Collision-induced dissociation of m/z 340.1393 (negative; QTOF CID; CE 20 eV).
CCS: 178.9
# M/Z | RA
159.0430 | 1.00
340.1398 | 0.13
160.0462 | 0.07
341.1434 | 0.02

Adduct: [M-H]-
Neutral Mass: 341.1463
Formula: C15H18F3N5O
Fragments: 159.0430 C8H6F3-
Name: 3-methyl-3-[(1-methyl-1H-1,2,4-triazol-5-yl)methyl]-1-{2-[4-(trifluoromethyl)phenyl]ethyl}urea
Smiles: CN(Cc1ncnn1C)C(=O)NCCc1ccc(C(F)(F)F)cc1
